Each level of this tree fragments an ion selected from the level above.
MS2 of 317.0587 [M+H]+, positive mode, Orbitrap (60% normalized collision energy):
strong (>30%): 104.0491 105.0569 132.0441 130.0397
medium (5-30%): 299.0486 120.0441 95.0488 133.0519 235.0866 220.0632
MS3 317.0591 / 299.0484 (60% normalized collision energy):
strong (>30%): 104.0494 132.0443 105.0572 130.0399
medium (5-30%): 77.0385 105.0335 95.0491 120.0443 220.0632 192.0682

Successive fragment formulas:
C15H13N2O4S+, minus H2O gives C15H11N2O3S+
What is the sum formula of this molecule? C15H12N2O4S
Report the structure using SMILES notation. CN(C1=NS(=O)(=O)c2ccccc21)c1ccccc1C(=O)O
Can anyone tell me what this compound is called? 2-[(1,1-dioxido-1,2-benzisothiazol-3-yl)(methyl)amino]benzoic acid
